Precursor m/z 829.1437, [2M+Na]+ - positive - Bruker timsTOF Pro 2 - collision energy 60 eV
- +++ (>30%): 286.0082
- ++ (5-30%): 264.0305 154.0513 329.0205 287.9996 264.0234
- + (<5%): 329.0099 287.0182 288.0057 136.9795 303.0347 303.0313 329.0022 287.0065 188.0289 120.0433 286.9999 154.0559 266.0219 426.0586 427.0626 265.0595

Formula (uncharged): C17H17N5O3S2
Output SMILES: Cc1ccc(Nc2nnc(SCC(=O)NC(=O)NCc3ccco3)s2)cc1
What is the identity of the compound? 1-[(furan-2-yl)methyl]-3-[2-({5-[(4-methylphenyl)amino]-1,3,4-thiadiazol-2-yl}sulfanyl)acetyl]urea
